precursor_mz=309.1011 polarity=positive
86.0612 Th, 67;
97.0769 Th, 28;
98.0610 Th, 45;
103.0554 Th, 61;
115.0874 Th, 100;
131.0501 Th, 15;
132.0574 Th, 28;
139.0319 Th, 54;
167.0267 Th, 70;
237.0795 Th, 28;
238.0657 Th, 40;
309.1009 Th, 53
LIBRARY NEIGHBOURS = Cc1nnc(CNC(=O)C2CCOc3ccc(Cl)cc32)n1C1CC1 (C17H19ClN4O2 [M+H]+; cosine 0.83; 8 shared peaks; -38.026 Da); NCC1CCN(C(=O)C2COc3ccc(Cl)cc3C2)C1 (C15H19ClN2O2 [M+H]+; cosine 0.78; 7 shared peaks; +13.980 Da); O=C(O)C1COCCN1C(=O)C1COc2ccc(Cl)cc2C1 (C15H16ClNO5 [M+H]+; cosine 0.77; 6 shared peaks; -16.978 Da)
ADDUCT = [M+H]+
NEUTRAL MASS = 308.0928
CANDIDATE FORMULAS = C15H17ClN2O3 (+3.4 ppm), C13H21FO3S2 (+7.2 ppm), C18H13FN2O2 (-7.4 ppm), C9H16N4O8 (-9.7 ppm); 58 CHNOPSFCl formulas within 10 ppm
FORMULA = C15H17ClN2O3
SMILES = O=C1CCN(C(=O)C2COc3ccc(Cl)cc3C2)CCN1
INSTRUMENT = Bruker timsTOF Pro 2
COLLISION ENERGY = 20/40/60 eV combined
CCS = 170.3
